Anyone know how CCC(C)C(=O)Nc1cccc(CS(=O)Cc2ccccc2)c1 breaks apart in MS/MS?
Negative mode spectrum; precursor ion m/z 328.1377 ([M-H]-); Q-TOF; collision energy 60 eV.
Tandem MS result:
132.0457=100 <C8H6NO->; 189.1166=76 <C12H15NO->; 105.0583=57 <C7H7N->; 190.1241=2 <C12H16NO->
Collision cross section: 181.6
